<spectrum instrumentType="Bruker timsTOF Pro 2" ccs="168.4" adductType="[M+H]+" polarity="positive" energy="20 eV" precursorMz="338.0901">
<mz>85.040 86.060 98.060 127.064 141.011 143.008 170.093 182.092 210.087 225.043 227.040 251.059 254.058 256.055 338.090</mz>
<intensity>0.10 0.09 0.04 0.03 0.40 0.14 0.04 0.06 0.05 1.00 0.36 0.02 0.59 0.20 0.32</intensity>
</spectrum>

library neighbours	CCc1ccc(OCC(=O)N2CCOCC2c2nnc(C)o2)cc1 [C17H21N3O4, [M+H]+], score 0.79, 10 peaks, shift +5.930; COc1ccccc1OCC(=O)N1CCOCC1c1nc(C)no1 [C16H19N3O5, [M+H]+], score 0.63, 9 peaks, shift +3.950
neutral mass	337.0829
formula	C15H16ClN3O4
precursor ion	C15H17ClN3O4+
name	2-(3-chlorophenoxy)-1-[3-(5-methyl-1,3,4-oxadiazol-2-yl)morpholin-4-yl]ethan-1-one
smiles	Cc1nnc(C2COCCN2C(=O)COc2cccc(Cl)c2)o1
